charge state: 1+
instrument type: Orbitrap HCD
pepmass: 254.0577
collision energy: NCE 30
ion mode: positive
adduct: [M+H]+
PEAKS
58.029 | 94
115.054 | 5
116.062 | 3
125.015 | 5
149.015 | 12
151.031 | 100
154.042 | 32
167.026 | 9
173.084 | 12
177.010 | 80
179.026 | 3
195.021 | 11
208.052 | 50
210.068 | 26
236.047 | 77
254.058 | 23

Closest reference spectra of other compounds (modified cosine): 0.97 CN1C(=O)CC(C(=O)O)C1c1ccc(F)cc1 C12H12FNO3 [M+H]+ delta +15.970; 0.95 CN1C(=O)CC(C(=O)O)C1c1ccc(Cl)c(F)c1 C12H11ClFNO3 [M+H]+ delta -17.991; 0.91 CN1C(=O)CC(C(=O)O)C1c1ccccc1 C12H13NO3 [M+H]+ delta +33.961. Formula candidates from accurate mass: C12H12ClNO3 (-0.6 ppm), C7H13Cl2N5O (+2.8 ppm), C13H7F4N (-4.1 ppm); 13 CHNOPSFCl formulas within 5 ppm. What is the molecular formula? C12H12ClNO3. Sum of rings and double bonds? 7. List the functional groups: carboxylic acid, lactam, benzene ring, aryl chloride. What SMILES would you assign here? CN1C(=O)CC(C(=O)O)C1c1cccc(Cl)c1.
